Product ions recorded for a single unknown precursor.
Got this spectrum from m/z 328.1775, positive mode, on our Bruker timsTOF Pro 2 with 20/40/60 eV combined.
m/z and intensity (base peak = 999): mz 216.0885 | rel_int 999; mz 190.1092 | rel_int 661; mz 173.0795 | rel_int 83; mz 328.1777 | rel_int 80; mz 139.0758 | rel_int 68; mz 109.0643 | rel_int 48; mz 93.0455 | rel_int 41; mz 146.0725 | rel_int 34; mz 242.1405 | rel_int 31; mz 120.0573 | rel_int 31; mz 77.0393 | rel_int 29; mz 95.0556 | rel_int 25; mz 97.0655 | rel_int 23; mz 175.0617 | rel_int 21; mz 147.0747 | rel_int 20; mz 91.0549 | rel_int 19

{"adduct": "[M+H]+", "formula": "C17H21N5O2", "smiles": "Cc1ccc(-n2nc(C)cc2NC(=O)C2CCOC2C2CC2)nn1"}
